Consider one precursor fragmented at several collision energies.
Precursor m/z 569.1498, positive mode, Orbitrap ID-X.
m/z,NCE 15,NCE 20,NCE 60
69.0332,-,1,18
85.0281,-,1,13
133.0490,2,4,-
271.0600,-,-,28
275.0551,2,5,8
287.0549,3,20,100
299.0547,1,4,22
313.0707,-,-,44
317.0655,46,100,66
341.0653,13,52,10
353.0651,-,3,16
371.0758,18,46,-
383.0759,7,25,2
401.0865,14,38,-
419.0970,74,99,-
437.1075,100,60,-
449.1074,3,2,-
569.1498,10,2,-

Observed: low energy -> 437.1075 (C20H21O11+) base peak; high energy -> 287.0549 (C15H11O6+) base peak.
{"adduct": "[M+H]+", "fragments": "437.1075 C20H21O11+; 419.0970 C20H19O10+; 401.0865 C20H17O9+; 383.0759 C20H15O8+; 371.0758 C19H15O8+; 353.0651 C19H13O7+; 341.0653 C18H13O7+; 317.0655 C16H13O7+", "formula": "C25H28O15", "np_class": "Shikimates and Phenylpropanoids > Xanthones > Plant xanthones", "name": "Polygalaxanthone XI", "smiles": "COc1cc2c(=O)c3c(O)c(C4OC(CO)C(O)C(O)C4OC4OCC(O)(CO)C4O)c(O)cc3oc2cc1O"}
